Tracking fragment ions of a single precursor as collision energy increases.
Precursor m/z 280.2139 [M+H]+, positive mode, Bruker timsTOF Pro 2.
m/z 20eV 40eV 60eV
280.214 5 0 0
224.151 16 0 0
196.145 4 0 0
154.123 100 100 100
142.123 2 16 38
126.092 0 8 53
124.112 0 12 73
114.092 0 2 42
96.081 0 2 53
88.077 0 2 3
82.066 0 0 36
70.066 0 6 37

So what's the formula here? C14H25N5O
Elucidated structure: CC1CN(Cc2nnnn2C(C)(C)C)CC2(CCC2)O1
